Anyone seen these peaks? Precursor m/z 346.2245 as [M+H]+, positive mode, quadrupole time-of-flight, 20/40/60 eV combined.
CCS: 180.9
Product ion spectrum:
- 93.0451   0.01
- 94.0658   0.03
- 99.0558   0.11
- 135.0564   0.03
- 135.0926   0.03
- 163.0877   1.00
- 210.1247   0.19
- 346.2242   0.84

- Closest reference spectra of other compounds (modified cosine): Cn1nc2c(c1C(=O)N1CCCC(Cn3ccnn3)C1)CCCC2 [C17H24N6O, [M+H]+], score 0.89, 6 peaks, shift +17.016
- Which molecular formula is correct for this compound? C18H27N5O2
- Predicted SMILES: C(C1CCN(C(=O)c2c3c(nn2C)CCCC3)CC1)N1CCNC1=O
